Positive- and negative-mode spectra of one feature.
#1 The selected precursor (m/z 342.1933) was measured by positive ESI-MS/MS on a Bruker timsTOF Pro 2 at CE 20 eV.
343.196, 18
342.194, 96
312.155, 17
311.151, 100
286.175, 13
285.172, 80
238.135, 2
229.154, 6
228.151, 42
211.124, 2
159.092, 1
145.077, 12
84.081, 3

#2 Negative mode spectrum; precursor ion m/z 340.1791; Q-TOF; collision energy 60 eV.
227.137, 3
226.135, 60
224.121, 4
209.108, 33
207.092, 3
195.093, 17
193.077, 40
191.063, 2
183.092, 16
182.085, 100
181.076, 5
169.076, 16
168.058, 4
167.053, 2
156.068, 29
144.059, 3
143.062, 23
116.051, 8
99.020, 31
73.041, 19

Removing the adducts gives 341.1860 from 342.1933 as [M+H]+; 341.1864 from 340.1791 as [M-H]-.
Candidate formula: C18H23N5O2
Assigned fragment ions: from the [M+H]+ precursor, 311.151 C17H19N4O2+; 285.172 C16H21N4O+; 228.151 C14H18N3+; 145.077 C9H9N2+; 84.081 C5H10N+
In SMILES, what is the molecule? CNC(=O)NCC(=O)N1CCCCC1c1nc(-c2ccccc2)c[nH]1
